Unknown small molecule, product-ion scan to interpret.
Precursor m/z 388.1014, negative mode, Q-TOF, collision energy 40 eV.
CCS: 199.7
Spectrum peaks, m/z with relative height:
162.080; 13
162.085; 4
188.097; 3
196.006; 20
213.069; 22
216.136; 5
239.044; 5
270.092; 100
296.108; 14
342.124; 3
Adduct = [M-H]-
Neutral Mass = 389.1079
Precursor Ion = C15H22N3O5S2-
Fragments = 296.108 C13H18N3O3S-, 270.092 C11H16N3O3S-, 213.069 C9H13N2O2S-, 196.006 C8H6NO3S-, 162.080 C9H10N2O-
Formula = C15H23N3O5S2
Rdbe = 6
Groups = amide; tertiary amine; sulfonamide; benzene ring
Smiles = Cc1ccc(NC(=O)CN2CCS(=O)(=O)CC2)cc1S(=O)(=O)N(C)C
